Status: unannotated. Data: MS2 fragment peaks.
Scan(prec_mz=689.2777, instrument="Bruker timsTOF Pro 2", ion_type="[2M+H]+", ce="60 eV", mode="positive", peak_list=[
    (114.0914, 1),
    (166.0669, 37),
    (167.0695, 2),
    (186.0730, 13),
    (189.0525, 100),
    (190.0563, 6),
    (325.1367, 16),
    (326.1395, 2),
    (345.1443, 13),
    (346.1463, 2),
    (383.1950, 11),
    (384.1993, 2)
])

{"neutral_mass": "344.1348", "precursor_ion": "C32H39F6N4O6+", "fragments": "189.0525 C9H8F3O+, 186.0730 C9H10F2NO+", "formula": "C16H19F3N2O3", "smiles": "COc1ccc(CNC(=O)NC2CC3CCC2O3)c(C(F)(F)F)c1"}
